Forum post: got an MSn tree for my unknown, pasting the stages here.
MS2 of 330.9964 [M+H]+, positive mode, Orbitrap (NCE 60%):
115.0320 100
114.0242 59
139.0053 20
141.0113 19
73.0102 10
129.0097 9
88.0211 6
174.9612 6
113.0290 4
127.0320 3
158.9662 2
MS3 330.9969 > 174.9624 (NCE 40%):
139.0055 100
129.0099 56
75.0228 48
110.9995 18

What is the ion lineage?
C12H12ClN2O3S2+ -(C8H9ClO)-> C4H3N2O2S2+
{"formula": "C12H11ClN2O3S2", "smiles": "Cc1csc(NC(=O)CS(=O)(=O)c2ccc(Cl)cc2)n1"}
